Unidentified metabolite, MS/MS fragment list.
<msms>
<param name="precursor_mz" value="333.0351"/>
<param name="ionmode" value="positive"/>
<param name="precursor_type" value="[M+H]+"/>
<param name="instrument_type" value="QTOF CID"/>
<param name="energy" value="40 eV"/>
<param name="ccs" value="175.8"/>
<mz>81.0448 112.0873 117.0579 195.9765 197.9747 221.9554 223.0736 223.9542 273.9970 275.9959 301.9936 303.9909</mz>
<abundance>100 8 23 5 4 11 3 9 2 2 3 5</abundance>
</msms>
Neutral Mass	332.0273
Precursor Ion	C14H14BrN4O+
Fragments	221.9554 C9H5BrNO+; 117.0579 C8H7N+; 81.0448 C4H5N2+
Formula	C14H13BrN4O
Rdbe	10
Groups	amide; benzene ring; indole; imidazole; aryl bromide
Smiles	CN(Cc1c[nH]cn1)C(=O)c1cc2cc(Br)ccc2[nH]1
Name	5-bromo-N-[(1H-imidazol-4-yl)methyl]-N-methyl-1H-indole-2-carboxamide
